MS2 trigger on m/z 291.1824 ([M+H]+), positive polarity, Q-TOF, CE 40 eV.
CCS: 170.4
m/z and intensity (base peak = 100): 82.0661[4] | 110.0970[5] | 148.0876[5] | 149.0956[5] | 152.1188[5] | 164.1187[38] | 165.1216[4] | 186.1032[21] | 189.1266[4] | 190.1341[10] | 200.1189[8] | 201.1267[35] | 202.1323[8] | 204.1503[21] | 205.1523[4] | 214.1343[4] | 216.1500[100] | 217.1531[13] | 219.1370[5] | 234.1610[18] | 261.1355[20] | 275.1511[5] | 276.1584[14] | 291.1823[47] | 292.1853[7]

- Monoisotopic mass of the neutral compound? 290.1743
- Elemental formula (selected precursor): C15H23N4O2+
- Peak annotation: 216.1500 C13H18N3+; 204.1503 C12H18N3+; 164.1187 C9H14N3+
- Composition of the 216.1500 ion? C13H18N3+
- For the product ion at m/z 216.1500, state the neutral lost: C2H5NO2
- Top-ranked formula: C15H22N4O2
- Rings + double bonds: 7
- What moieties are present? lactam; aniline nitrogen; piperidine; morpholine; pyrimidine
- Proposed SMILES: CC(C)(C)c1ccnc(N2CCC3OCC(=O)NC3C2)n1
- Proper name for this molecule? rac-(4aR,8aR)-6-(4-tert-butylpyrimidin-2-yl)-octahydro-2H-pyrido[4,3-b][1,4]oxazin-3-one
